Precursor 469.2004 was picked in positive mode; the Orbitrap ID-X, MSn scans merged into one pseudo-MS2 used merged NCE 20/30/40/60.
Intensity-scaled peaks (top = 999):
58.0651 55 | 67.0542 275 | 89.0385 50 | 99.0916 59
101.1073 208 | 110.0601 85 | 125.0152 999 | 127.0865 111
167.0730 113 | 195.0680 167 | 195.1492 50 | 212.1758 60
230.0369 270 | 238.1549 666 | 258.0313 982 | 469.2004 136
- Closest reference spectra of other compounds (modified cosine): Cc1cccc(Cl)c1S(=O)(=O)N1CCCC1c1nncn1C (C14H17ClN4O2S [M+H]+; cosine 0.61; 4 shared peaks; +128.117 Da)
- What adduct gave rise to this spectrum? [M+H]+
- What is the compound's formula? C25H29ClN4O3
- Which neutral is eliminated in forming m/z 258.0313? C11H21N3O
- Groups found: amide, tertiary amine, benzene ring, piperidine, piperazine, furan, aryl chloride
- Compound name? 1-(1-{4-[(4-CHLOROPHENYL)METHYL]-4H-FURO[3,2-B]PYRROLE-5-CARBONYL}PIPERIDINE-4-CARBONYL)-4-METHYLPIPERAZINE
- Structural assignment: O=C(c1cc2occc2n1Cc1ccc(Cl)cc1)N1CCC(C(=O)N2CCN(C)CC2)CC1
